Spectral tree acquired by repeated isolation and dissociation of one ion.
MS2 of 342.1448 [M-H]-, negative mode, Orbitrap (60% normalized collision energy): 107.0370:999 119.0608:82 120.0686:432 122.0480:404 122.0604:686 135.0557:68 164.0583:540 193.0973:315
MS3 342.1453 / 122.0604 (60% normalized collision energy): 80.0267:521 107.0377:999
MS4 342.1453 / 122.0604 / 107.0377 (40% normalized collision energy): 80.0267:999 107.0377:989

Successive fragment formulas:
C18H20N3O4-, minus C11H12N2O3 gives C7H8NO-, minus CH3 gives C6H5NO-
What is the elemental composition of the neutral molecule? C18H21N3O4. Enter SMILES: CCOC(=O)c1cc(NC(=O)Nc2cccc(OC)c2)c(C)nc1C.
